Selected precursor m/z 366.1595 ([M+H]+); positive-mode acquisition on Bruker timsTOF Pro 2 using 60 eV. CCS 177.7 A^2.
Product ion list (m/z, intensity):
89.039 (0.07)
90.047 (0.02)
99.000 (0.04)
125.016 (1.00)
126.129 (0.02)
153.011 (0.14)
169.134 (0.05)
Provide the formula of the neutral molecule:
C18H24ClN3O3
Propose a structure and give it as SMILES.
C1CC(CCCNC(=O)C(=O)NC2COc3ccc(Cl)cc32)CCN1
